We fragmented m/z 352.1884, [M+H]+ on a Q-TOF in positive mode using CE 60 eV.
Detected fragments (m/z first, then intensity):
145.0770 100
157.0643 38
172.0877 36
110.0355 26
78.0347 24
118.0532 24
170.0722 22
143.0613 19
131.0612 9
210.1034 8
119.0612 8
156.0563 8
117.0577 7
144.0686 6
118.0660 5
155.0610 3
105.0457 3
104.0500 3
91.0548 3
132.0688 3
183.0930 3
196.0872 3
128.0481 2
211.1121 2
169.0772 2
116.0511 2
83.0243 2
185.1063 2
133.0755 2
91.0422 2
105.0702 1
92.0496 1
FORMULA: C18H21N7O
SMILES: Cn1cnc(C(=O)N2Cc3cnn(-c4ccccn4)c3CC(C)(C)C2)n1
